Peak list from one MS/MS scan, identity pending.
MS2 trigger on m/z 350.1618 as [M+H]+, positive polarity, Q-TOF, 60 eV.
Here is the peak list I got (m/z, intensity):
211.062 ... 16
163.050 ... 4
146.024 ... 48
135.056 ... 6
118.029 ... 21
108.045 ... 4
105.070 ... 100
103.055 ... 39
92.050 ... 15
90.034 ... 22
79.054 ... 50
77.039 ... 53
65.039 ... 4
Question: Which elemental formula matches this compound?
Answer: C19H19N5O2
Question: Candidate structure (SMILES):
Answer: N(C(N)=O)c1cccc(C(=O)Nc2ccnn2CCc2ccccc2)c1
